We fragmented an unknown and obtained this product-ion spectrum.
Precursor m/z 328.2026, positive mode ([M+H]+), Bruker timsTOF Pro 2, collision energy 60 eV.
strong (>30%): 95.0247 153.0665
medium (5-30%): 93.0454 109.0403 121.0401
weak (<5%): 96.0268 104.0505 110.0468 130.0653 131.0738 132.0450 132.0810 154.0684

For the [M+H]+ case the neutral comes to 328.2026 - 1.0073 = 327.1953 Da.
Considering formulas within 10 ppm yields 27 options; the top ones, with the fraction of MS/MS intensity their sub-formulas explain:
C19H25N3O2 +2.0 ppm, 95%
C14H26ClN7 +4.6 ppm, 95%
C16H29N3O2S -8.3 ppm, 94%
Equally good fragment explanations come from C19H25N3O2 and C14H26ClN7. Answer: C19H25N3O2, with +2.0 ppm error and RDBE 9.
So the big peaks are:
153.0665 C7H9N2O2+, loss of C12H17N
121.0401 C6H5N2O+, loss of C13H21NO
109.0403 C5H5N2O+, loss of C14H21NO
95.0247 C4H3N2O+, loss of C15H23NO
93.0454 C5H5N2+, loss of C14H21NO2
Fragments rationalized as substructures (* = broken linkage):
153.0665 *C(=O)c1ccn(CCOC)n1
121.0401 *CCn1ccc(C(*)=O)n1
95.0247 *C(=O)c1ccn(*)n1
93.0454 *CCn1ccc(*)n1
Candidate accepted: COCCn1ccc(C(=O)N2c3ccccc3CCC2C(C)C)n1, C19H25N3O2.
